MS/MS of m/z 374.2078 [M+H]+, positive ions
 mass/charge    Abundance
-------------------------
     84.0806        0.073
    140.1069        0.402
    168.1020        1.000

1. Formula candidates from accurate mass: C20H33ClFNS (-0.3 ppm), C20H27N3O4 (+1.0 ppm), C13H33ClN5O3P (-1.2 ppm), C19H32ClNO4 (-3.9 ppm); 27 CHNOPSFCl formulas within 5 ppm
2. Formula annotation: C20H27N3O4
3. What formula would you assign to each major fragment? 168.1020 C9H14NO2+; 140.1069 C8H14NO+; 84.0806 C5H10N+
4. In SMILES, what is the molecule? CCC(=O)N1CCCCC1C(=O)NC1CC(=O)N(c2cccc(OC)c2)C1
5. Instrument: Orbitrap ID-X
6. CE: NCE 20%
